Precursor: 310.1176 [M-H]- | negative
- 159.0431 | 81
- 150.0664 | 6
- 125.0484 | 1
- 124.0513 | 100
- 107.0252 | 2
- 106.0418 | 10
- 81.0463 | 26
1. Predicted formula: C15H16F3N3O
2. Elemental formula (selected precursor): C15H15F3N3O-
3. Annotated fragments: 159.0431 C8H6F3-, 150.0664 C7H8N3O-, 124.0513 C5H6N3O-, 81.0463 C4H5N2-
4. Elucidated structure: CC(Cc1ccc(C(F)(F)F)cc1)NC(=O)Cc1ncc[nH]1
5. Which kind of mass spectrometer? Bruker timsTOF Pro 2
6. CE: 40 eV
7. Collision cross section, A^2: 168.7
